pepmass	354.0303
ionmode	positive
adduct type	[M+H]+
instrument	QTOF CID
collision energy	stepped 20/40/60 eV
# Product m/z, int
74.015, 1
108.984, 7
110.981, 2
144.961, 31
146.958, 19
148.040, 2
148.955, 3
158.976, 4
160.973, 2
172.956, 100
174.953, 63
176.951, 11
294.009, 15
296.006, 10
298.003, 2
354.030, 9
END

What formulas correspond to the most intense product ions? 294.009 C14H10Cl2NO2+; 172.956 C7H3Cl2O+; 144.961 C6H3Cl2+; 108.984 C6H2Cl+
Suggest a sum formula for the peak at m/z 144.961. C6H3Cl2+
Formula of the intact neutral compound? C16H13Cl2NO4
Can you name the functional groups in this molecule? ester, amide, methoxy, benzene ring, aryl chloride
Connectivity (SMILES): COC(=O)COc1cccc(NC(=O)c2cc(Cl)ccc2Cl)c1
